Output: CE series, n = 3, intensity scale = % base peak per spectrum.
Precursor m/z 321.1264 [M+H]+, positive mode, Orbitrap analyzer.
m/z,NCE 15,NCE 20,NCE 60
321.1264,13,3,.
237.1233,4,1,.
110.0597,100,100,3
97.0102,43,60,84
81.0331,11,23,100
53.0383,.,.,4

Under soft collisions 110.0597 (C6H8NO+) leads; under hard collisions 81.0331 (C5H5O+) leads.
fragments: 110.0597 C6H8NO+, 97.0102 C5H5S+, 81.0331 C5H5O+
formula: C16H20N2O3S
smiles: O=C(NC1CCOCC1)N(Cc1ccoc1)Cc1cccs1
